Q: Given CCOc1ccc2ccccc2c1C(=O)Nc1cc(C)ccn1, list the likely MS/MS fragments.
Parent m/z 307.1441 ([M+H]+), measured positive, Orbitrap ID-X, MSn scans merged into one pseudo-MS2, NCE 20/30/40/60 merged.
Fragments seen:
strong (>30%): 115.0541 [C9H7+] 171.0439 [C11H7O2+] 181.0647 [C13H9O+] 199.0752 [C13H11O2+] 143.0490 [C10H7O+]
medium (5-30%): 152.0619 [C12H8+] 307.1422 153.0697 [C12H9+] 89.0384
weak (<5%): 65.0385 135.0551 [C7H7N2O+] 110.0599 63.0228 [C5H3+] 171.0802 [C12H11O+] 169.0648 [C12H9O+]
